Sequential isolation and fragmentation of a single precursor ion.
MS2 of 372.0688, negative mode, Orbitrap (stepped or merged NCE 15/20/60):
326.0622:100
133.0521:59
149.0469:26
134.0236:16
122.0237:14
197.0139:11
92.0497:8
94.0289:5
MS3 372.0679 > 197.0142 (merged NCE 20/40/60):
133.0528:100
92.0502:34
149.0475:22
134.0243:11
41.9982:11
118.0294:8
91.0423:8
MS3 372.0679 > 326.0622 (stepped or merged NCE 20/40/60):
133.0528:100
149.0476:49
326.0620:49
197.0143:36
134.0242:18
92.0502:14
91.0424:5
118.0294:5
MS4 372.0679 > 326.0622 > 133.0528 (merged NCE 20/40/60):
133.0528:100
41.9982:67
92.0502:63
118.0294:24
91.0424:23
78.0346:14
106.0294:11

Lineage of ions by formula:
C14H18N3O5S2- -(C6H11N2O2S)-> C8H7NO3S-
C14H18N3O5S2- -(CH2O2)-> C13H16N3O3S2- -(C5H9N2O2S2)-> C8H7NO-
1. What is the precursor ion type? [M+HCOO]-
2. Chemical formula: C13H17N3O3S2
3. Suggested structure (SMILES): CCSC1=NCCN1S(=O)(=O)c1ccc(NC(C)=O)cc1
